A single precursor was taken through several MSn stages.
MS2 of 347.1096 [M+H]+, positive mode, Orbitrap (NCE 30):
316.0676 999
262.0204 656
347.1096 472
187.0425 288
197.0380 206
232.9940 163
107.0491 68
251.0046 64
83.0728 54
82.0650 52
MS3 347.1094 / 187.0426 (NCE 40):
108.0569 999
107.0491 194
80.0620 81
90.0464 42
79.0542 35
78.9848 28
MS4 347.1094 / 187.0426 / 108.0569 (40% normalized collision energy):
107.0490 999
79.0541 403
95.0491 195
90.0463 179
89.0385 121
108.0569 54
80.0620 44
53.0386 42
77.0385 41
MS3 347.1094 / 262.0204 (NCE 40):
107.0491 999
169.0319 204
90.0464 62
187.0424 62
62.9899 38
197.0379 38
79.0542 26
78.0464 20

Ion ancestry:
C14H23N2O4S2+, minus C5H11N gives C9H12NO4S2+
FORMULA: C14H22N2O4S2
SMILES: CNC1CCN(S(=O)(=O)c2cc(S(C)(=O)=O)ccc2C)CC1
